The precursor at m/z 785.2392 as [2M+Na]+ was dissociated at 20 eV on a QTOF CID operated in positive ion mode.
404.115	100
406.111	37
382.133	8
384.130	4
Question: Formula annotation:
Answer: C21H20ClN3O2
